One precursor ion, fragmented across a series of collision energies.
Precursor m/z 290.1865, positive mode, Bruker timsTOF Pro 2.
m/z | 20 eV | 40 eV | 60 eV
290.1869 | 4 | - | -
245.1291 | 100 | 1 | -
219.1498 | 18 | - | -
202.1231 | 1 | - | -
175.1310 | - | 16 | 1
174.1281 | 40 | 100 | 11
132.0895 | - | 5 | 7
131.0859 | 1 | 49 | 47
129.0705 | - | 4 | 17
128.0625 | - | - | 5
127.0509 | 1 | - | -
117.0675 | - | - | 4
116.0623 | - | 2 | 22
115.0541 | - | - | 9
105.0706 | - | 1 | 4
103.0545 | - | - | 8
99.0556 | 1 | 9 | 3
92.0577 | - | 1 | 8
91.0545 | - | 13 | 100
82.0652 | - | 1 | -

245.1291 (C14H17N2O2+) dominates at low energy and 91.0545 (C7H7+) at high energy.
adduct	[M+H]+
formula	C16H23N3O2
smiles	CCNC(=O)NC(=O)C(C)N1CCC(c2ccccc2)C1
